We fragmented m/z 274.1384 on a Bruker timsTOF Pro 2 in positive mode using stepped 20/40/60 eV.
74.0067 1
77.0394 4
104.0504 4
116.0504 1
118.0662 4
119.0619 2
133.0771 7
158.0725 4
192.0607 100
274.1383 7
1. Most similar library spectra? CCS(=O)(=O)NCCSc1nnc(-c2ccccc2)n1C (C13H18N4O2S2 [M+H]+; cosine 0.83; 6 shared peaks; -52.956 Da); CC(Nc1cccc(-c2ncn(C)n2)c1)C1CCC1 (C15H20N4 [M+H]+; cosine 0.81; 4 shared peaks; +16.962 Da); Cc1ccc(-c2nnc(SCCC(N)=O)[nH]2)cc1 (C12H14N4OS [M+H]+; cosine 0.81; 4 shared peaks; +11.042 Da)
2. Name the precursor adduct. [M+H]+
3. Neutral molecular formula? C15H19N3S
4. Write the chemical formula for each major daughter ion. 192.0607 C9H10N3S+; 158.0725 C9H8N3+; 77.0394 C6H5+
5. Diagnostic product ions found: 77.0394 = phenyl
6. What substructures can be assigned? thioether; benzene ring
7. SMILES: Cn1c(SCC2(C)CCC2)nnc1-c1ccccc1
